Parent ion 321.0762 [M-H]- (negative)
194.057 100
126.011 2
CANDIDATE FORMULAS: C14H15ClN4O3 (+0.6 ppm), C12H11FN6O4 (+2.8 ppm), C10H16F2N6S2 (-3.5 ppm), C14H17F3O3S (-4.9 ppm); 43 CHNOPSFCl formulas within 5 ppm
FORMULA: C14H15ClN4O3
PRECURSOR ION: C14H14ClN4O3-
SMILES: C(OC)c1cc(=O)n(CC(=O)Nc2ccc(Cl)cc2)c(N)n1
NAME: 2-[2-AMINO-4-(METHOXYMETHYL)-6-OXO-1,6-DIHYDROPYRIMIDIN-1-YL]-N-(4-CHLOROPHENYL)ACETAMIDE
INSTRUMENT: Orbitrap ID-X
COLLISION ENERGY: 20% (normalized)
